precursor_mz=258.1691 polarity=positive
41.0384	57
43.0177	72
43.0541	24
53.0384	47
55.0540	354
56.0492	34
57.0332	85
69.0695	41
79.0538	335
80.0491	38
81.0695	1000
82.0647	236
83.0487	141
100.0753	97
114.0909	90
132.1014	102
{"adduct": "[M+H]+", "neutral_mass": "257.1627", "candidate_formulas": "C14H24FNS (+1.8 ppm), C13H23NO4 (-3.4 ppm)", "formula": "C13H23NO4", "fragments": "83.0487 C5H7O+, 82.0647 C5H8N+, 81.0695 C6H9+, 79.0538 C6H7+, 55.0540 C4H7+", "smiles": "COC1CC(CO)N(C(=O)C2CCCOCC2)C1", "instrument": "Orbitrap ID-X", "collision_energy": "60% (normalized)"}
